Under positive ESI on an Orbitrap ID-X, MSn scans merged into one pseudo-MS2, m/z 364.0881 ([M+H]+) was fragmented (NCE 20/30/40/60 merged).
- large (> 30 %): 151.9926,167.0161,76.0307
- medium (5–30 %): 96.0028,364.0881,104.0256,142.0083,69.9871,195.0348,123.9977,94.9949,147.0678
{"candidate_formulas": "C17H18ClN3O2S (0.0 ppm), C10H17F4N5OS2 (-0.7 ppm), C13H16F2N3O5P (+3.5 ppm), C10H21Cl2FN5O2P (+3.9 ppm); 58 CHNOPSFCl formulas within 5 ppm", "formula": "C17H18ClN3O2S", "fragments": "167.0161 C8H7O2S+; 96.0028 C5H4S+; 94.9949 C5H3S+; 76.0307 C6H4+", "groups": "amide, benzene ring, pyridine, piperazine, aryl chloride", "smiles": "C[S+]([O-])c1cccc(C(=O)N2CCN(c3ccc(Cl)cn3)CC2)c1"}
